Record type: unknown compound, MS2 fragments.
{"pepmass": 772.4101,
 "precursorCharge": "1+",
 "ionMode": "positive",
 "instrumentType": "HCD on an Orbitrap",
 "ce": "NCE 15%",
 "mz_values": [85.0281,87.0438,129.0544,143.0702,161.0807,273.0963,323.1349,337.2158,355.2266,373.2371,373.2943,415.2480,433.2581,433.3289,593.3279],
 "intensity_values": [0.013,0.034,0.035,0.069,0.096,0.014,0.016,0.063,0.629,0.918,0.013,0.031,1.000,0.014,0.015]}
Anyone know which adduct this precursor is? [M+NH4]+. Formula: C38H58O15. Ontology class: Lipids and lipid-like molecules > Steroids and steroid derivatives > Steroid lactones. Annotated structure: COC1C(O)C(C)OC(OC2C(CO)OC(OC3CC4CCC5C(CCC6(C)C(C7=CC(=O)OC7)CCC56O)C4(C)C(OC(C)=O)C3)C(O)C2O)C1O.
